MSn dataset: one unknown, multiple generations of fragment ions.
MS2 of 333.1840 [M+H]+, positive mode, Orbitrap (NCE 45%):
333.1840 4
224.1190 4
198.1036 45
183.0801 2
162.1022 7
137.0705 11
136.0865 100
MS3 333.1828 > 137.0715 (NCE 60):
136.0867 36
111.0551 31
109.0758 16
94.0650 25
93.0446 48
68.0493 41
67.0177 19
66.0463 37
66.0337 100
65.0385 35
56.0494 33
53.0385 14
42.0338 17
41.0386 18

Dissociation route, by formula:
C16H22FN6O+ -(C9H13FN4)-> C7H9N2O+
1. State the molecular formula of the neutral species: C16H21FN6O
2. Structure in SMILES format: Cc1ccnc(N2CCN(c3nc(C(C)C)c(F)c(=O)[nH]3)CC2)n1
